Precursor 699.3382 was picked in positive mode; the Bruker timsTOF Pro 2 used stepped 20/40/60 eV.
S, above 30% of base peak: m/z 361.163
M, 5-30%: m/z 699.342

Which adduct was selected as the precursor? [2M+Na]+. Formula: C19H22N4O2. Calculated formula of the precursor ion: C38H44N8NaO4+. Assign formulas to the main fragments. 361.163 C19H22N4NaO2+.
